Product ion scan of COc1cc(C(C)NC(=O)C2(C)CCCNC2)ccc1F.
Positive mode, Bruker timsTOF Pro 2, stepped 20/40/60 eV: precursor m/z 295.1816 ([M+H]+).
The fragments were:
-----
98.097,0.67
103.055,0.15
109.045,0.12
126.092,0.17
138.048,0.28
143.119,0.26
153.072,1.00
295.182,0.81
-----
